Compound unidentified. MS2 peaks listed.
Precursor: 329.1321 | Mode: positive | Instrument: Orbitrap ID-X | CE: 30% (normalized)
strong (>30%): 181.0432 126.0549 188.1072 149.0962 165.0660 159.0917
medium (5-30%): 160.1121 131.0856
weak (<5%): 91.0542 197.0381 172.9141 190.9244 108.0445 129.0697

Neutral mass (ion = [M+H]+): 329.1321 - 1.0073 = 328.1248 Da.
Candidates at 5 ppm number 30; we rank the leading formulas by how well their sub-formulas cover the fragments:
C18H20N2O2S +0.8 ppm, 99%
C15H21FN2O3S -2.6 ppm, 99%
C10H16N8O5 +1.4 ppm, 78%
C15H18F2N2O4 +4.1 ppm, 72%
Rather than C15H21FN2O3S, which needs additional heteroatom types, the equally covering C18H20N2O2S is selected (+0.8 ppm, RDBE 10).
Fragment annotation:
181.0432 C8H9N2OS+, loss of C10H12O
149.0962 C10H13O+, loss of C8H8N2OS
131.0856 C10H11+, loss of C8H10N2O2S
91.0542 C7H7+, loss of C11H14N2O2S; benzyl/tropylium
Which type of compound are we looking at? Benzenoids / Tetralins
Our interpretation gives Liranaftate (C18H20N2O2S): COc1cccc(N(C)C(=S)Oc2ccc3c(c2)CCCC3)n1
